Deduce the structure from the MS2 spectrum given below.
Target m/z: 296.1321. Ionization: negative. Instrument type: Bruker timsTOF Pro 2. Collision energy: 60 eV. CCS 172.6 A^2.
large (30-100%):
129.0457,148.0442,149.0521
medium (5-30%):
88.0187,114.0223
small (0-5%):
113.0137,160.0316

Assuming [M-H]-, subtracting the adduct gives 296.1321 + 1.0073 = 297.1394 Da for the neutral.
My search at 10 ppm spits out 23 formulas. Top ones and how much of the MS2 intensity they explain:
C16H16FN5 +1.4 ppm, 100%
C13H17F2N5O -2.5 ppm, 100%
C11H19N7OS +7.4 ppm, 100%
C13H20FN5S -10.0 ppm, 100%
Coverage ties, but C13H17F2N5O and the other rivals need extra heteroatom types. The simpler C16H16FN5 is right (+1.4 ppm; RDBE 11).
Taking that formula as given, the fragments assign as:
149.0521 C8H6FN2-, loss of C8H9N3
148.0442 C8H5FN2-, loss of C8H10N3
129.0457 C8H5N2-, loss of C8H10FN3
88.0187 C6H2N-, loss of C10H13FN4
Product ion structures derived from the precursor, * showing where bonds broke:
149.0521 *Cc1nc2c(F)cccc2[nH]1
148.0442 *Cc1nc2c(F)cccc2[nH]1
129.0457 *Cc1nc2c(*)cccc2[nH]1
Pretty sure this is Cc1ncc2c(n1)CN(Cc1nc3c(F)cccc3[nH]1)CC2 - formula checks out as C16H16FN5.
